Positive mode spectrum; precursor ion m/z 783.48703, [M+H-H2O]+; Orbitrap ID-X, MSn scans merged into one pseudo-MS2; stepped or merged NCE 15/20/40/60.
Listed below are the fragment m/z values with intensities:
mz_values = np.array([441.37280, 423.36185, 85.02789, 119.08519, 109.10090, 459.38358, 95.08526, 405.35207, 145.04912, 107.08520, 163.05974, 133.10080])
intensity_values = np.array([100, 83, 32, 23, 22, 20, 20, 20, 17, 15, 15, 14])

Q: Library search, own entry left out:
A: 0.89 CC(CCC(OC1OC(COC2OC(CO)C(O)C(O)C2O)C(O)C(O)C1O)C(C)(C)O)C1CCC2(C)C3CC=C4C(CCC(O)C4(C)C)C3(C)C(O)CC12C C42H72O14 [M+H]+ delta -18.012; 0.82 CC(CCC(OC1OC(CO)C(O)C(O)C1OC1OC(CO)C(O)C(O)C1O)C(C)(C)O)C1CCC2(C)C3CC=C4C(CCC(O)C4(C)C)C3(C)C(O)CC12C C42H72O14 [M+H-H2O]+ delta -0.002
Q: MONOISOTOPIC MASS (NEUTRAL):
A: 800.4922
Q: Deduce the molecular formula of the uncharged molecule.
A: C42H72O14
Q: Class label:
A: Steroidal glycosides
Q: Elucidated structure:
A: CC(CCC(O)C(C)(C)O)C1CCC2(C)C3CC=C4C(CCC(OC5OC(COC6OC(CO)C(O)C(O)C6O)C(O)C(O)C5O)C4(C)C)C3(C)C(O)CC12C
Q: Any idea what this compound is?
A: Mogroside II-A2
